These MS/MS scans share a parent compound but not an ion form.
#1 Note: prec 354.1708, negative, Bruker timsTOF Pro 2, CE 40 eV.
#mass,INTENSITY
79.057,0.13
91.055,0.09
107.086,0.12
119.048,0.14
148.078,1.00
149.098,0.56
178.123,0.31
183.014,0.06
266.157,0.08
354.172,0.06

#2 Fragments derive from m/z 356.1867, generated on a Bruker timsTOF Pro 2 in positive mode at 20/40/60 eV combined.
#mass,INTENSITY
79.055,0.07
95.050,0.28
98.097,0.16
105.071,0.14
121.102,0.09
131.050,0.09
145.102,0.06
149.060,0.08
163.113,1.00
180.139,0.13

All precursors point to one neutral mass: 355.1781 from 354.1708 as [M-H]-, 355.1794 from 356.1867 as [M+H]+.
FORMULA	C21H25NO4
FRAGMENTS	from the [M-H]- precursor, 178.123 C11H16NO-; 149.098 C10H13O-; 148.078 C9H10NO-; 119.048 C8H7O-; 79.057 C6H7-
SMILES	Cc1ccc(C2CCCCCN2C(=O)CCc2ccc(C(=O)O)cc2)o1
